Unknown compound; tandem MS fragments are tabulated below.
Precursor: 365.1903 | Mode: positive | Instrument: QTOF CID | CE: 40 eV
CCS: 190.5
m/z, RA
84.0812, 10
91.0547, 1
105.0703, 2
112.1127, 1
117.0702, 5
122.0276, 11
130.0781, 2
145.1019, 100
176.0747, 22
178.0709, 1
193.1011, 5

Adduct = [M+H]+
Neutral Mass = 364.1821
Precursor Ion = C19H29N2O3S+
Fragments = 176.0747 C7H14NO2S+, 145.1019 C11H13+, 122.0276 C3H8NO2S+, 117.0702 C9H9+, 84.0812 C5H10N+
Diagnostic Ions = 84.0812 = tetrahydropyridinium (piperidine type)
Formula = C19H28N2O3S
Rdbe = 7
Groups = amide, sulfonamide, benzene ring, piperidine
Smiles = CCS(=O)(=O)N1CCC(NC(=O)Cc2ccc3c(c2)CCCC3)CC1
